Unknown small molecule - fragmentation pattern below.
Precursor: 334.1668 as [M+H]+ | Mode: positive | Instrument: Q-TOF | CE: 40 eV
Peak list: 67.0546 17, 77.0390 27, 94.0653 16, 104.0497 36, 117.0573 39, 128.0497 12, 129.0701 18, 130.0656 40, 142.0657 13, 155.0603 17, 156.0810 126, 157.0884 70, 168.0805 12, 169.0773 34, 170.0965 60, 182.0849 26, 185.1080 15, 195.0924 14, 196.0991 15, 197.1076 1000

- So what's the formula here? C19H19N5O
- Structure, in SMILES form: Cc1cc(C(=O)NCc2nn(-c3ccccc3)c3c2CCC3)ncn1
